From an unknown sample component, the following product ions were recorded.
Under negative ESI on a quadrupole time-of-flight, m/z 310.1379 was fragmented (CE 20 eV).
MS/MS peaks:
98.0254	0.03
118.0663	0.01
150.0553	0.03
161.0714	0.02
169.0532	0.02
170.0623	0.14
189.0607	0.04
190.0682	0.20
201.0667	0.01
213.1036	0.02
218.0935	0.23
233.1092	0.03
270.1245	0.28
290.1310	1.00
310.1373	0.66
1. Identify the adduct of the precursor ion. [M-H]-
2. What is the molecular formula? C15H19F2N3O2
3. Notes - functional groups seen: amide; lactam; pyridine
4. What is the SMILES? CN1C(=O)CC(C(=O)NCCC(C)(F)F)C1c1cccnc1
